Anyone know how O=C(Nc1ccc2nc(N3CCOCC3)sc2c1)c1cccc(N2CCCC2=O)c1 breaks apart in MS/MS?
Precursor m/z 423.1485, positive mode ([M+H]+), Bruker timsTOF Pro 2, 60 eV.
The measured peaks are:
104.0499|66 [C7H6N+] 115.0544|88 [C9H7+] 117.0576|63 [C8H7N+] 117.0702|85 [C9H9+] 132.0446|113 [C8H6NO+] 132.0813|74 [C9H10N+] 160.0760|999 [C10H10NO+] 162.0919|74 [C10H12NO+] 188.0710|572 [C11H10NO2+] 234.0699|48 [C11H12N3OS+]
CCS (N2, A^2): 214.1
